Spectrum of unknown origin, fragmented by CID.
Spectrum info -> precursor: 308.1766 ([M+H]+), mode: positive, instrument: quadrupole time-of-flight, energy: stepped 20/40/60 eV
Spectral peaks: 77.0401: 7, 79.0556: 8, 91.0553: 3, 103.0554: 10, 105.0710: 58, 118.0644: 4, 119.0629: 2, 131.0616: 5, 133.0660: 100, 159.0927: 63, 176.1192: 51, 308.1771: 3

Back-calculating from [M+H]+, 308.1766 - 1.0073 yields a neutral mass of 307.1693 Da.
Formula: C19H21N3O, +2.8 ppm, RDBE 11 (one of 16 candidates at 10 ppm).
Candidate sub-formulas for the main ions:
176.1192 C10H14N3+, loss of C9H8O
159.0927 C10H11N2+, loss of C9H11NO
133.0660 C9H9O+, loss of C10H13N3
131.0616 C8H7N2+, loss of C11H15NO
118.0644 C8H8N+, loss of C11H14N2O
105.0710 C8H9+, loss of C11H13N3O
103.0554 C8H7+, loss of C11H15N3O
79.0556 C6H7+, loss of C13H15N3O
77.0401 C6H5+, loss of C13H17N3O; phenyl
Substructure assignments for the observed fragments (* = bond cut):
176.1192 *NCc1nc2ccccc2n1CC
159.0927 *Cc1nc2ccccc2n1CC
133.0660 *C1CCOc2ccccc21
79.0556 *c1ccccc1*
Pretty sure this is CCn1c(CNC2CCOc3ccccc32)nc2ccccc21 - formula checks out as C19H21N3O.
